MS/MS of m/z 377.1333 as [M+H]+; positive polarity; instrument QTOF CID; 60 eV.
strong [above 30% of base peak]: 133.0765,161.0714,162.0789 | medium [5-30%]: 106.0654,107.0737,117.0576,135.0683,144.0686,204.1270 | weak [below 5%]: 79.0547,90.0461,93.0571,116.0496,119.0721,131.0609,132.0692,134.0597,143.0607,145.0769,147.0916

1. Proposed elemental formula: C19H21FN2O3S
2. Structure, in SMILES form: CCCN1C(=O)CCc2cc(NS(=O)(=O)c3c(C)cccc3F)ccc21
